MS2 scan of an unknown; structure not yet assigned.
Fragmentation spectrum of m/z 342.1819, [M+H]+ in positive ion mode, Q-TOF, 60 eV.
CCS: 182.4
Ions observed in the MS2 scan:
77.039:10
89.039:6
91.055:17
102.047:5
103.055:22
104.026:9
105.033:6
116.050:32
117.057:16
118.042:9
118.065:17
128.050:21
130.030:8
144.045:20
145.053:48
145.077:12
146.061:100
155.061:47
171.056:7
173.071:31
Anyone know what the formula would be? C19H23N3O3
Structure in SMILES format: Cn1nc(CC(=O)N(CC2CCOC2)C2CC2)c2ccccc2c1=O
